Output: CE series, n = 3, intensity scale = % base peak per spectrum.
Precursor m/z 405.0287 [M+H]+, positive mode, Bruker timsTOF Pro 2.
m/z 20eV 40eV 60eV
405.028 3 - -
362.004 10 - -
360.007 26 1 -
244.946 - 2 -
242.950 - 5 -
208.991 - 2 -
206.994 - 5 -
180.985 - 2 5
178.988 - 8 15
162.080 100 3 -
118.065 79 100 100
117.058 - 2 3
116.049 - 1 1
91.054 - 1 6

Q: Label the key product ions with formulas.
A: 360.007 C15H10ClF3NO2S+; 178.988 C7H3ClF3+; 118.065 C8H8N+
Q: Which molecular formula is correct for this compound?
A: C16H12ClF3N2O3S
Q: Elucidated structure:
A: NC(=O)C1Cc2ccccc2N1S(=O)(=O)c1ccc(Cl)c(C(F)(F)F)c1
Q: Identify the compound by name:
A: (2S)-1-[4-chloro-3-(trifluoromethyl)benzenesulfonyl]-2,3-dihydro-1H-indole-2-carboxamide
